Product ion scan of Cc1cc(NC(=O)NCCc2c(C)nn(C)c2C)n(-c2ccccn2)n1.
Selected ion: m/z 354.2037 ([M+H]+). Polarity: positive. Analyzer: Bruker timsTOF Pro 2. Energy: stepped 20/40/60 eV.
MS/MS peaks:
[78.0347, 72]
[137.1082, 156]
[145.0768, 22]
[154.1345, 285]
[158.0721, 34]
[175.0987, 185]
[201.0777, 1000]
CCS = 182.9
